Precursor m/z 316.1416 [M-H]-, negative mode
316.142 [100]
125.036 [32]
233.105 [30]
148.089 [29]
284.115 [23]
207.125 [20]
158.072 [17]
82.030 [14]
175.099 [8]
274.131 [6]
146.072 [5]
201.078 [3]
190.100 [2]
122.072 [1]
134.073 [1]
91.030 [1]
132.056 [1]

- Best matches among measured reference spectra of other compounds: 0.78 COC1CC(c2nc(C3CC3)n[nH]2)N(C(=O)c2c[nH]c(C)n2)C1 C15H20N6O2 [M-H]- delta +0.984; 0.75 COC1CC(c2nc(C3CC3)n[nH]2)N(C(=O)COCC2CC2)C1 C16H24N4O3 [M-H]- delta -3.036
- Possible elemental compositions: C15H19N5O3 (+0.3 ppm), C12H20FN5O4 (-3.3 ppm), C14H24ClN3O3 (-5.5 ppm), C13H16FN9 (-7.5 ppm), C13H18F3N5O (+8.0 ppm); 31 CHNOPSFCl formulas within 10 ppm
- what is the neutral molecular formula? C15H19N5O3
- Canonical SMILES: c1(C2CC2)n[nH]c(C2CC(OC)CN2C(=O)c2ncoc2C)n1
- Instrument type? Bruker timsTOF Pro 2
- Which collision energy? 20/40/60 eV combined
- CCS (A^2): 173.8
